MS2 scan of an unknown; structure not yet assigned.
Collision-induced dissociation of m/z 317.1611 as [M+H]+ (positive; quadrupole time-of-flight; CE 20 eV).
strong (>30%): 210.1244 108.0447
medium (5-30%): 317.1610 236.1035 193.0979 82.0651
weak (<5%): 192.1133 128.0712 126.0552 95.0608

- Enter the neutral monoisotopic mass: 316.1535
- State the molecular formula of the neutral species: C16H20N4O3
- Number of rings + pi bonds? 9
- Which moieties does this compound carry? amide
- Predicted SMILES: C1CC1c1noc(C2OCCC2CNC(=O)c2[nH]ccc2C)n1
